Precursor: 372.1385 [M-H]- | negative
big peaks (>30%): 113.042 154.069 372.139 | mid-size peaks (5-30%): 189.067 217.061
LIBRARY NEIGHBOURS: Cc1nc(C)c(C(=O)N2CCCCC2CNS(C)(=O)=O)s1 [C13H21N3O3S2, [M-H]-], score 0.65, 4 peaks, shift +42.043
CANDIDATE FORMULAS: C19H23N3O3S (-0.6 ppm), C11H27N5O5S2 (+1.1 ppm), C13H25F2N3O5S (-6.8 ppm); 85 CHNOPSFCl formulas within 10 ppm
FORMULA: C19H23N3O3S
GROUPS: amide, carbamate, benzene ring, thiazole
SMILES: Cc1nc(CC(C)C)c(C(=O)NCc2ccc(N3CCOC3=O)cc2)s1
INSTRUMENT: Bruker timsTOF Pro 2
COLLISION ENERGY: 20 eV
CCS: 201.7
